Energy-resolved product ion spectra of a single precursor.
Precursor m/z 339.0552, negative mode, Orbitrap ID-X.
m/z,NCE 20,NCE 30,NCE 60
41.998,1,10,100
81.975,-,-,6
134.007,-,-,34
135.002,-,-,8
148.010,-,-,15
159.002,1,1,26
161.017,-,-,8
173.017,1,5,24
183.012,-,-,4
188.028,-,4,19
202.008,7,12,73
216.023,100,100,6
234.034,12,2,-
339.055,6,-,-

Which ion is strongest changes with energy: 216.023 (C10H6N3OS-) at the low end, 41.998 (CNO-) at the high end.
Q: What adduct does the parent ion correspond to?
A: [M-H]-
Q: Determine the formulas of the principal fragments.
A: 216.023 C10H6N3OS-, 202.008 C9H4N3OS-, 188.028 C9H6N3S-, 41.998 CNO-
Q: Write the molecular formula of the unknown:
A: C16H12N4O3S
Q: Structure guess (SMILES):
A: O=C(Cn1cnc2c(sc3ncccc32)c1=O)NCc1ccco1
